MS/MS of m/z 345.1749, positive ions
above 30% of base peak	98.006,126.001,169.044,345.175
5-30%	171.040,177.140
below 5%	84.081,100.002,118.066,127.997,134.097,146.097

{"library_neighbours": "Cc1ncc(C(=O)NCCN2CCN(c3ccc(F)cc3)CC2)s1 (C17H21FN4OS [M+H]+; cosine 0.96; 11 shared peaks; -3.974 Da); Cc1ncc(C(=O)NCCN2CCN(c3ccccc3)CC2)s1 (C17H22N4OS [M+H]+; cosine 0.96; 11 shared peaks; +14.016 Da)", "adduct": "[M+H]+", "candidate_formulas": "C18H24N4OS (+1.6 ppm), C15H25FN4O2S (-1.7 ppm), C17H28O5S (+5.5 ppm); 50 CHNOPSFCl formulas within 10 ppm", "formula": "C18H24N4OS", "smiles": "Cc1cccc(N2CCN(CCNC(=O)c3cnc(C)s3)CC2)c1", "instrument": "Bruker timsTOF Pro 2", "collision_energy": "stepped 20/40/60 eV", "ccs": "191.5"}
